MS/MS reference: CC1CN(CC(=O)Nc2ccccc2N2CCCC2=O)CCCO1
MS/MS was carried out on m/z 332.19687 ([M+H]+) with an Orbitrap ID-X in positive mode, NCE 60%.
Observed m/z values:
dominant | 84.08049, 86.09614, 128.10673
intermediate | 44.04938, 58.06492, 100.07543
minor | 42.03374, 57.06976, 70.06491, 72.08052, 85.06450, 100.05017
